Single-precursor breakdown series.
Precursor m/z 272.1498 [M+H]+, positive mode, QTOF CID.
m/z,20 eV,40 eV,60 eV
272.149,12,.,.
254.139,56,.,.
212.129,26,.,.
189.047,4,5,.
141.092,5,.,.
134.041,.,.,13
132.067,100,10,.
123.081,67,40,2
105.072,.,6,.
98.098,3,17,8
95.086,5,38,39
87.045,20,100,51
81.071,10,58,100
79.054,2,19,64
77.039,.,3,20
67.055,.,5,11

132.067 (C5H10NO3+) dominates at low energy and 81.071 (C6H9+) at high energy.
Q: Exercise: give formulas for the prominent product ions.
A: 254.139 C13H20NO4+; 212.129 C11H18NO3+; 132.067 C5H10NO3+; 123.081 C8H11O+; 98.098 C6H12N+; 95.086 C7H11+; 87.045 C4H7O2+; 81.071 C6H9+
Q: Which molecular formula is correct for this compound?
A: C13H21NO5
Q: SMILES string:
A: O=C(O)CC1(NC(=O)C2COCCO2)CCCCC1
